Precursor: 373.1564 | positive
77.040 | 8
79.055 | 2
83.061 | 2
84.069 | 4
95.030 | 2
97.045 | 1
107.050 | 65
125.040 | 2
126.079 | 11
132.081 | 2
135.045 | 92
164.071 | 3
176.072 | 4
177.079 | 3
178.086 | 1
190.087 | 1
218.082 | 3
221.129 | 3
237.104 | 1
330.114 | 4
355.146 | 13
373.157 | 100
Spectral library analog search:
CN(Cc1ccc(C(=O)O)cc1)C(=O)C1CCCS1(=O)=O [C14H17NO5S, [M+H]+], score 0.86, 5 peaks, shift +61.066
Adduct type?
[M+H]+
Monoisotopic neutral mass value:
372.1485
Candidate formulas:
C14H27Cl2FN4O2 (-1.0 ppm), C20H21FN2O4 (+1.6 ppm), C16H31ClFO2PS (+9.8 ppm), C14H28O9S (+10.0 ppm); 97 CHNOPSFCl formulas within 10 ppm
Molecular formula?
C20H21FN2O4
Suggested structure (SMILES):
C(=O)(O)c1ccc(CN2CCN(C(=O)COc3ccc(F)cc3)CC2)cc1
Instrument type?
Bruker timsTOF Pro 2
CE:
stepped 20/40/60 eV
Collision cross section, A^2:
189.6
